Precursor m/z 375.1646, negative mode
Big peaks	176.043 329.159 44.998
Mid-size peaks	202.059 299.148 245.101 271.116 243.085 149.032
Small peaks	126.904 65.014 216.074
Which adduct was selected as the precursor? [M+HCOO]-
Write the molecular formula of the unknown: C15H21F3N4O
Deduced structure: Cc1nc(NC2CCN(C3CCOCC3)C2)cc(C(F)(F)F)n1
Instrument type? Orbitrap ID-X
Collision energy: 60% (normalized)
